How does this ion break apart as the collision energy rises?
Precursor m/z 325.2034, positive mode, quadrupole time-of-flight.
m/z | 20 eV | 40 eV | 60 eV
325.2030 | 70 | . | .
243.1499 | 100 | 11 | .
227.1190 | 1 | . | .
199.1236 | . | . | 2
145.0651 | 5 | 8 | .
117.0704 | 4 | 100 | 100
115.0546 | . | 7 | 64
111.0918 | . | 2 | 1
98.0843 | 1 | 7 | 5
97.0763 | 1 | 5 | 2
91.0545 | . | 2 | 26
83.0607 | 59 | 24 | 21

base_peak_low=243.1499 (C15H19N2O+); base_peak_high=117.0704 (C9H9+)
Fragmented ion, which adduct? [M+H]+. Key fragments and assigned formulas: 243.1499 C15H19N2O+; 117.0704 C9H9+; 115.0546 C9H7+; 91.0545 C7H7+; 83.0607 C4H7N2+. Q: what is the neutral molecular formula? C19H24N4O. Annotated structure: CN1CCN(C(=O)C2(c3ccccc3)CC2)CC1c1nccn1C.
